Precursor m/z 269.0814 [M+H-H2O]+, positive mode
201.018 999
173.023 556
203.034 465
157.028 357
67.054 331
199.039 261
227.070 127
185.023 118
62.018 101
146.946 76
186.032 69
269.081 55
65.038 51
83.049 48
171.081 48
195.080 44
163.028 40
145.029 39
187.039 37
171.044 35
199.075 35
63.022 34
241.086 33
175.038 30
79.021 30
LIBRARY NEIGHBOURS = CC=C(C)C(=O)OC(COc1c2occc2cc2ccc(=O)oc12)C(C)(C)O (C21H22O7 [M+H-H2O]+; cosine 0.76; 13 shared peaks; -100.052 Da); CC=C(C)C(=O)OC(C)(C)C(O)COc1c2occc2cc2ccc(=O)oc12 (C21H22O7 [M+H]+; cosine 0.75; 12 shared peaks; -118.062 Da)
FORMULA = C16H14O5
FRAGMENTS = 203.034 C11H7O4+; 201.018 C11H5O4+; 173.023 C10H5O3+; 157.028 C10H5O2+; 67.054 C5H7+
CLASS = Phenylpropanoids and polyketides > Coumarins and derivatives > Furanocoumarins
SMILES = CC1(C)OC1COc1c2occc2cc2ccc(=O)oc12
NAME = Heraclenin
REPORTED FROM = Prangos uloptera, Ammi majus and 16 more
INSTRUMENT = Orbitrap ID-X
COLLISION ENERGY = NCE 30
